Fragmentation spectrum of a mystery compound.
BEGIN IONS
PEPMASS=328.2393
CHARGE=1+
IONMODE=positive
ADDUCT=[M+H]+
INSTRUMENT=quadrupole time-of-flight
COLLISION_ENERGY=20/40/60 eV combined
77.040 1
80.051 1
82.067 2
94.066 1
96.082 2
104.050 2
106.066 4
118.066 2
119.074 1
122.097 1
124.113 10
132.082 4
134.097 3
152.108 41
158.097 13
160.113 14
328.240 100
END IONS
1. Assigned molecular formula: C20H29N3O
2. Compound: 1-cyclopropyl-N-(1-phenylpiperidin-4-yl)piperidine-4-carboxamide
3. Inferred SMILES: O=C(NC1CCN(c2ccccc2)CC1)C1CCN(C2CC2)CC1
